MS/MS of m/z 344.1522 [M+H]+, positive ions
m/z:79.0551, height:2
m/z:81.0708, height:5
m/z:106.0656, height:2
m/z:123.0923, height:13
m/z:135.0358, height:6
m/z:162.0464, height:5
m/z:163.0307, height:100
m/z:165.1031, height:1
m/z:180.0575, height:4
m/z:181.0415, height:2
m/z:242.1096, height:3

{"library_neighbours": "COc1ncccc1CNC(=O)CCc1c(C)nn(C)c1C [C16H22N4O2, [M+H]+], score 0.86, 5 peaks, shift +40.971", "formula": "C17H18FN5O2", "fragments": "163.0307 C8H4FN2O+, 162.0464 C8H5FN3+, 135.0358 C7H4FN2+", "smiles": "Cc1nc(C2(NC(=O)c3cc(F)cc4[nH]cnc34)CCCCC2)no1", "instrument": "Bruker timsTOF Pro 2", "collision_energy": "40 eV", "ccs": "178.2"}
